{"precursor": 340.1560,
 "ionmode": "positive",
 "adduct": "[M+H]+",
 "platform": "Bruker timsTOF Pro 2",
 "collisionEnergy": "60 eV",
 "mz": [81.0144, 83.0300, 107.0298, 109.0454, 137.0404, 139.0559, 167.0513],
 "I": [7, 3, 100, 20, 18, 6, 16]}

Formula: C17H22FNO5
Groups: carboxylic acid; amide; methoxy; benzene ring; aryl fluoride
Smiles: C1CCOC1CN(CCC(=O)O)C(=O)c1ccc(F)c(COC)c1
